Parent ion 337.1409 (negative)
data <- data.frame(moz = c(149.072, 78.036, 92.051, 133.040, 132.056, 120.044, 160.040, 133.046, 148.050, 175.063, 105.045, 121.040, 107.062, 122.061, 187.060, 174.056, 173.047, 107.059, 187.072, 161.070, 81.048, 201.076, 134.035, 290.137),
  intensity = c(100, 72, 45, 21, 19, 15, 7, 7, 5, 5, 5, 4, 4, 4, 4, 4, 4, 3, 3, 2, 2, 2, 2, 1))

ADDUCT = [M-H]-
FORMULA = C17H18N6O2
PRECURSOR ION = C17H17N6O2-
SMILES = Cc1noc(-c2cccnc2NCCC(=O)NCc2ccncc2)n1
INSTRUMENT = Bruker timsTOF Pro 2
COLLISION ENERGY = 40 eV
CCS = 186.4
